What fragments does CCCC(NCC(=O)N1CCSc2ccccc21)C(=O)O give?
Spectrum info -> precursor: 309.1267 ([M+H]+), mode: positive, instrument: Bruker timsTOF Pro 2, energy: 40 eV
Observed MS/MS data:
84.081=1.00 [C5H10N+]  102.092=0.64 [C5H12NO+]  124.022=0.46 [C6H6NS+]  152.053=0.32 [C8H10NS+]  130.087=0.26 [C6H12NO2+]
88.040=0.18 [C3H6NO2+]  164.054=0.11 [C9H10NS+]  206.100=0.07  72.081=0.05 [C4H10N+]  263.122=0.03 [C14H19N2OS+]
199.124=0.02 [C13H15N2+]
Ion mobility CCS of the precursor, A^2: 172.6
